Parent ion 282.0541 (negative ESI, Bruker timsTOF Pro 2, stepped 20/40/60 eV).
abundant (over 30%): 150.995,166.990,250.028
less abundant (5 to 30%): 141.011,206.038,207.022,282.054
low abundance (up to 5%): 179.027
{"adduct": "[M-H]-", "formula": "C13H14ClNO4", "fragments": "250.028 C12H9ClNO3-; 166.990 C8H4ClO2-; 150.995 C8H4ClO-", "neutral_losses": "CH4O (methanol) to 250.028", "smiles": "COC(=O)C1(NC(=O)Cc2cc(Cl)ccc2O)CC1"}
